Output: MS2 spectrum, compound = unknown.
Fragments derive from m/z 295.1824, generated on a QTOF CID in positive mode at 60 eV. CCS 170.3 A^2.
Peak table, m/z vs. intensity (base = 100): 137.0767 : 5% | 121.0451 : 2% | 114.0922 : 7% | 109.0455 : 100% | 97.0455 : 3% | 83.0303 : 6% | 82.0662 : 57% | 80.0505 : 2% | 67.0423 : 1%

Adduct [M+H]+ -> M = 295.1824 - 1.0073 = 294.1751 Da
Note: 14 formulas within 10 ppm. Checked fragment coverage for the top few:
C9H23FN8S +0.3 ppm, 42%
C16H23FN2O2 +2.6 ppm, 100%
C16H26N2OS -5.0 ppm, 97%
C11H26N4O3S +8.7 ppm, 96%
C11H21F3N6 -9.7 ppm, 42%
C16H23FN2O2 (+2.6 ppm, RDBE 6) gives the best fit to the product ions.
Interpreting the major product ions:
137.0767 C9H10F+, loss of C7H14N2O2
114.0922 C6H12NO+, loss of C10H12FNO
109.0455 C7H6F+, loss of C9H18N2O2; fluorobenzyl
82.0662 C5H8N+, loss of C11H16FNO2
Rough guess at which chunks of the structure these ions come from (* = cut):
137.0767 *C(C)(C)c1ccc(F)cc1
114.0922 *C1CC(OC)CN1C
82.0662 *C1CC(*)N(C)C1
Everything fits COC1CC(C(=O)NC(C)(C)c2ccc(F)cc2)N(C)C1, a C16H23FN2O2 molecule.
Remember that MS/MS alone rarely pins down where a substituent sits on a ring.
